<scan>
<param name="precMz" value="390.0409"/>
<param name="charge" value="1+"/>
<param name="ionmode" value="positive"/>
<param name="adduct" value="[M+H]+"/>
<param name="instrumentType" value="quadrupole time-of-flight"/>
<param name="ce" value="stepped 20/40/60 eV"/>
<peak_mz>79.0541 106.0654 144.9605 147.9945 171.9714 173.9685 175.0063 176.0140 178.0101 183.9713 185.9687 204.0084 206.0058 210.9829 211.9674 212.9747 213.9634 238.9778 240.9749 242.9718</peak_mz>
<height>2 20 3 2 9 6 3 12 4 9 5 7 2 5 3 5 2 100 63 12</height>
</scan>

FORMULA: C18H13Cl2N3O3
SMILES: O=C(NC(C(=O)O)c1ccccc1)c1cnn(-c2ccc(Cl)cc2Cl)c1
